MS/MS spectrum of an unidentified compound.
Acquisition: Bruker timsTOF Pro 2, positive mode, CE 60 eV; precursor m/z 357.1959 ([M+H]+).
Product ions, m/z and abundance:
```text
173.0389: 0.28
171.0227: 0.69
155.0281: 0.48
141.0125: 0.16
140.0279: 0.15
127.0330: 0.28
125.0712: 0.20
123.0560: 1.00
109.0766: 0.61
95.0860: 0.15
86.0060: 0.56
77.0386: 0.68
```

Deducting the [M+H]+ adduct from the precursor gives 357.1959 - 1.0073 = 356.1886 Da.
47 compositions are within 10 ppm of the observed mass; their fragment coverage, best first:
C16H28N4O3S +1.2 ppm, 100%
C18H26F2N2O3 -7.1 ppm, 73%
C14H22F2N8O +0.4 ppm, 69%
C24H24N2O -0.7 ppm, 69%
C18H29ClN2O3 +5.5 ppm, 66%
The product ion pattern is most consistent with C16H28N4O3S (mass error +1.2 ppm, RDBE 5).
Fragment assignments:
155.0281 C6H7N2OS+, loss of C10H22N2O2
141.0125 C5H5N2OS+, loss of C11H24N2O2
140.0279 C5H6N3S+, loss of C11H23NO3
127.0330 C5H7N2S+, loss of C11H22N2O3
109.0766 C6H9N2+, loss of C10H20N2O3S
95.0860 C7H11+, loss of C9H18N4O3S
Give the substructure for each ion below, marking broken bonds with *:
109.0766 *Cn1nc(C)c(*)c1C
95.0860 *CC1CCCCC1
Compound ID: N-(cyclohexylmethyl)-2-[4-(dimethylsulfamoyl)-3,5-dimethyl-1H-pyrazol-1-yl]acetamide; molecular formula C16H28N4O3S; SMILES Cc1nn(CC(=O)NCC2CCCCC2)c(C)c1S(=O)(=O)N(C)C
